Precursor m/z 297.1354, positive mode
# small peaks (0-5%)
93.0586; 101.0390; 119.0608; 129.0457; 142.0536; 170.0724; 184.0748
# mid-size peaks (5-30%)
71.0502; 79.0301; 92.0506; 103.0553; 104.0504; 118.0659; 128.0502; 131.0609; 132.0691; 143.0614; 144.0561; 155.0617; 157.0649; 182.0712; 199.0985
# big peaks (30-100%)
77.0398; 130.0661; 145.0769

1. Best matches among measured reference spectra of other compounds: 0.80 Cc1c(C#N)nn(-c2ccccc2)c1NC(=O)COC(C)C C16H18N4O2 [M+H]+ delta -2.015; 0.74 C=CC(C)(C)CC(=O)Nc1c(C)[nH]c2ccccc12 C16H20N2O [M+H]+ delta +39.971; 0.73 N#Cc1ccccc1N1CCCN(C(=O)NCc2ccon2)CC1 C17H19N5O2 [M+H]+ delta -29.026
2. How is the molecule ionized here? [M+H]+
3. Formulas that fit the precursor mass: C16H16N4O2 (+2.7 ppm), C16H24OS2 (+4.3 ppm), C13H22F2O3S (+7.9 ppm), C14H26Cl2O2 (-9.7 ppm); 29 CHNOPSFCl formulas within 10 ppm
4. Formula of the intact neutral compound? C16H16N4O2
5. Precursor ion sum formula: C16H17N4O2+
6. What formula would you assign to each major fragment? 199.0985 C11H11N4+, 155.0617 C10H7N2+, 144.0561 C8H6N3+, 77.0398 C6H5+, 71.0502 C4H7O+
7. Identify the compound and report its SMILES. c1(C)c(C#N)nn(-c2ccccc2)c1NC(=O)C1CCCO1
8. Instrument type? Bruker timsTOF Pro 2
9. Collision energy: 60 eV
10. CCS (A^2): 170.2
